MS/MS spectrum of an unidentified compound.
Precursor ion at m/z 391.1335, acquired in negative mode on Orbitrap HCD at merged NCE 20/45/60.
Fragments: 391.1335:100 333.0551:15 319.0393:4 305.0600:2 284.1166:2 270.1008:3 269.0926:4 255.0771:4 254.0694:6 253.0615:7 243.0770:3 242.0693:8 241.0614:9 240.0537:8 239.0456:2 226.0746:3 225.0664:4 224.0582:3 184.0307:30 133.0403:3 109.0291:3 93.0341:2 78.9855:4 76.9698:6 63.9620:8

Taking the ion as [M-H]-, the neutral mass is 391.1335 + 1.0073 = 392.1408 Da.
75 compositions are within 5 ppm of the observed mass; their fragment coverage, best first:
C19H24N2O5S +0.5 ppm, 100%
C17H26F2N2O2S2 +1.0 ppm, 95%
C12H24N8O3S2 -1.3 ppm, 94%
C16H28ClF3O3S +2.0 ppm, 94%
Scoring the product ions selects C19H24N2O5S (mass error +0.5 ppm, RDBE 9).
Interpreting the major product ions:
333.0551 C15H13N2O5S-, loss of C4H10
319.0393 C14H11N2O5S-, loss of C5H12
270.1008 C15H14N2O3-, loss of C4H9O2S
269.0926 C15H13N2O3-, loss of C4H10O2S
184.0307 C7H8N2O2S-, loss of C12H15O3
133.0403 C7H5N2O-, loss of C12H18O4S
78.9855 CH3O2S-, loss of C18H20N2O3
76.9698 CHO2S-, loss of C18H22N2O3
63.9620 O2S-, loss of C19H23N2O3
In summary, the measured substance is CCCOc1ccc(C(=O)Nc2cccc(NS(C)(=O)=O)c2)cc1OCC, of composition C19H24N2O5S.
